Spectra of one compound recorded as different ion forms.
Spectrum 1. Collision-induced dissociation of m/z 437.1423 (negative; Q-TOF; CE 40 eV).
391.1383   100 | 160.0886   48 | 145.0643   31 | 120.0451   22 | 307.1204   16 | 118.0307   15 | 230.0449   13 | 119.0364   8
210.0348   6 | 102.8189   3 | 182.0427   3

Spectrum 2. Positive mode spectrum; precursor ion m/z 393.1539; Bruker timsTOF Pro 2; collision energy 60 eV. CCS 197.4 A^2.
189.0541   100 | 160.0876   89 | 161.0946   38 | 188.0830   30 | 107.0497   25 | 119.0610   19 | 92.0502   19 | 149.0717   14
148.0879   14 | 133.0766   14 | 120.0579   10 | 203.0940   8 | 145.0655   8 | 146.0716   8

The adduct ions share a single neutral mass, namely 392.1441 from 437.1423 as [M+HCOO]-; 392.1466 from 393.1539 as [M+H]+.
{"formula": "C19H19F3N4O2", "fragments": "from the [M+H]+ precursor, 189.0541 C9H8F3O+; 146.0716 C8H8N3+", "smiles": "Cc1nc2c(cc1C(=O)NCc1ccc(OCC(F)(F)F)cc1)c(C)nn2C", "name": "1,3,6-trimethyl-N-{[4-(2,2,2-trifluoroethoxy)phenyl]methyl}-1H-pyrazolo[3,4-b]pyridine-5-carboxamide"}
